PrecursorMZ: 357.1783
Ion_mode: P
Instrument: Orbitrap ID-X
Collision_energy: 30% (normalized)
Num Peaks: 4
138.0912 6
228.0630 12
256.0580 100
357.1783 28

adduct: [M+Na]+
formula: C18H26N2O4
precursor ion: C18H26N2NaO4+
fragments: 256.0580 C12H11NNaO4+, 228.0630 C11H11NNaO3+, 138.0912 C8H12NO+
rdbe: 7
smiles: C(CCC(=O)O)(NC(=O)c1ccccc1)C(=O)N(CCC)CCC
name: proglumide
